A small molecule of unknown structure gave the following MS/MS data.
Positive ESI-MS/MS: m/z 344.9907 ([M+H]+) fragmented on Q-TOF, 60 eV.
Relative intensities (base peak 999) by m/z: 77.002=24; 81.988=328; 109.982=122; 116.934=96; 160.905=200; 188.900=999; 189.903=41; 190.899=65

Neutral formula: C12H13BrN2O3S
Annotated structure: CC(C)N1C(=O)CC(NC(=O)c2sccc2Br)C1=O
